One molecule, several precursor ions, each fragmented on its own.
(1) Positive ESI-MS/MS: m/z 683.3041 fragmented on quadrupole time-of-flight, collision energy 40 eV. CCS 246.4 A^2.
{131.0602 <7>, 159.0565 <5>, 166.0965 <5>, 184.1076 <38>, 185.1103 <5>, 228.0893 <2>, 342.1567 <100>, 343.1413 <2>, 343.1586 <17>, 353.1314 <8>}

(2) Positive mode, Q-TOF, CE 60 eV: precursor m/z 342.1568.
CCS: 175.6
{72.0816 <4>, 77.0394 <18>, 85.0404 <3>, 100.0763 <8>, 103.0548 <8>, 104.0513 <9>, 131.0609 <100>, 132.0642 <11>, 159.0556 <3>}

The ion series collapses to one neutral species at 341.1484 from 683.3041 as [2M+H]+, 341.1495 from 342.1568 as [M+H]+.
What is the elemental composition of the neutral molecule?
C17H19N5O3
Annotate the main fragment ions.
from the [2M+H]+ precursor, 342.1567 C17H20N5O3+, 184.1076 C8H14N3O2+, 166.0965 C8H12N3O+, 159.0565 C9H7N2O+, 131.0602 C8H7N2+
SMILES:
Cc1nnc(C2CN(C(=O)Cc3ccc4cn[nH]c4c3)CC(C)O2)o1
Library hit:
2-(1H-indazol-6-yl)-1-[(2R,6R)-2-methyl-6-(5-methyl-1,3,4-oxadiazol-2-yl)morpholin-4-yl]ethan-1-one
